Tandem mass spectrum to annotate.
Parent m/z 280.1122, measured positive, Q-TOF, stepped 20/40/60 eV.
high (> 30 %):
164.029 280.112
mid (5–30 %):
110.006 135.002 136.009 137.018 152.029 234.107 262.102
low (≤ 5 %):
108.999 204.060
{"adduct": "[M+H]+", "formula": "C13H17N3O2S", "smiles": "CCC(CC)(CNc1ncnc2ccsc12)C(=O)O"}
